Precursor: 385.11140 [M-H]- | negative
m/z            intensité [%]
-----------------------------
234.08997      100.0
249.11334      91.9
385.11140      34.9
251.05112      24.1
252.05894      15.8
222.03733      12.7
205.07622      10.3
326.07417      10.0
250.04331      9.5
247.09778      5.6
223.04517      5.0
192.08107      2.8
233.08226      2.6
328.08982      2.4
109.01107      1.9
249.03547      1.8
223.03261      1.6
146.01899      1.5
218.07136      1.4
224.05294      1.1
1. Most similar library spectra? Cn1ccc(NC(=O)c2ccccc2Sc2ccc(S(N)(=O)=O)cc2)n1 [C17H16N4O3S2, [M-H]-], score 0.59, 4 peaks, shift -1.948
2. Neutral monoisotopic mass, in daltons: 386.1201
3. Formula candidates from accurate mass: C17H18F4N4S (-0.4 ppm), C14H25ClFN2O5P (+3.4 ppm), C22H18N4OS (-3.8 ppm), C23H24Cl2O (-4.5 ppm); 72 CHNOPSFCl formulas within 5 ppm
4. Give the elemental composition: C22H18N4OS
5. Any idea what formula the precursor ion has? C22H17N4OS-
6. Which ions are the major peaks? 326.07417 C20H12N3S-; 252.05894 C14H10N3S-; 250.04331 C14H8N3S-; 205.07622 C14H9N2-
7. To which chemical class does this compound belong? Thioethers / Aryl thioethers
8. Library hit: Axitinib
9. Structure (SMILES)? n1[nH]c2cc(Sc3ccccc3C(=O)NC)ccc2c1C=Cc1ccccn1
10. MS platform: Orbitrap ID-X, MSn scans merged into one pseudo-MS2
11. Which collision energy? NCE 20/40/45/60 merged
